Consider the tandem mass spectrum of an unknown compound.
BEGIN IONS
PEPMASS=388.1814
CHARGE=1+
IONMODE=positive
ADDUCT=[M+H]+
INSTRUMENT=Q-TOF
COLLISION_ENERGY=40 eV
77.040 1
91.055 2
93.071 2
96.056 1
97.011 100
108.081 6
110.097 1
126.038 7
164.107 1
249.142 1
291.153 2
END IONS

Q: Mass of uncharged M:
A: 387.1729
Q: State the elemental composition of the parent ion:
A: C19H26N5O2S+
Q: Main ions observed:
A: 126.038 C6H8NS+, 108.081 C7H10N+, 97.011 C5H5S+
Q: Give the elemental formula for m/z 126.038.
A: C6H8NS+
Q: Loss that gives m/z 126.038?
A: C13H18N4O2
Q: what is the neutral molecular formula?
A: C19H25N5O2S
Q: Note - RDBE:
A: 10
Q: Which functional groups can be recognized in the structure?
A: amide; piperidine; thiophene
Q: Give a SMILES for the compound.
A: C1CC2(CCN1C(=O)C(C)n1cncn1)CC2N(Cc1ccsc1)C(C)=O
